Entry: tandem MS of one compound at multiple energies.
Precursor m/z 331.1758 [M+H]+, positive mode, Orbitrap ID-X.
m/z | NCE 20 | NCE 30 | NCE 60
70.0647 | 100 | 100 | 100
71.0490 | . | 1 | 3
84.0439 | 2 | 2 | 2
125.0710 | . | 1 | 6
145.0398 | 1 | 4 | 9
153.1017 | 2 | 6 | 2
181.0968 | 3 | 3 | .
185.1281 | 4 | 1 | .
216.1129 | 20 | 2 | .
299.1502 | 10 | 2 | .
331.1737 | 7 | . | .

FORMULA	C17H22N4O3
SMILES	COCCCNC(=O)N1CCCC1c1nc(-c2ccccc2)no1
NAME	N-(3-methoxypropyl)-2-(3-phenyl-1,2,4-oxadiazol-5-yl)pyrrolidine-1-carboxamide
